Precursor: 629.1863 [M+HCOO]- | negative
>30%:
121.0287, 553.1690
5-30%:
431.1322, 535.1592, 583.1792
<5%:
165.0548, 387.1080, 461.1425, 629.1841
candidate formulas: C34H36Cl2F2S (-0.3 ppm), C24H39ClFN2O7PS (-1.2 ppm), C30H32O12 (-2.2 ppm), C23H38ClN2O11P (-3.6 ppm), C29H36ClF2O6P (-4.3 ppm); 373 CHNOPSFCl formulas within 5 ppm
formula: C30H32O12
class: Prenol lipids / Terpene glycosides
np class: Terpenoids / Monoterpenoids
name: Benzoylpaeoniflorin
smiles: CC12CC3(O)OC(O1)C1(COC(=O)c4ccccc4)C3CC21OC1OC(COC(=O)c2ccccc2)C(O)C(O)C1O
main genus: Paeonia
instrument: Orbitrap ID-X
collision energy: NCE 15
